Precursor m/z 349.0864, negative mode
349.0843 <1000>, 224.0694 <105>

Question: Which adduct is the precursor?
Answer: [M-H]-
Question: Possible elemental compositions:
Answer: C19H15ClN4O (+0.7 ppm), C9H13ClF2N10O (+1.8 ppm), C9H12F6N6O2 (+3.1 ppm), C17H14N6OS (-3.7 ppm), C14H23O6PS (-4.6 ppm); 57 CHNOPSFCl formulas within 5 ppm
Question: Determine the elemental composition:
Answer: C19H15ClN4O
Question: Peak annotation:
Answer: 224.0694 C12H8N4O-
Question: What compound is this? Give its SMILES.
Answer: Nc1n[nH]c2cc(-c3ccc(=O)n(Cc4cccc(Cl)c4)c3)ccc12
Question: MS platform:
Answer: Orbitrap ID-X
Question: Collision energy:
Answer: 20% (normalized)
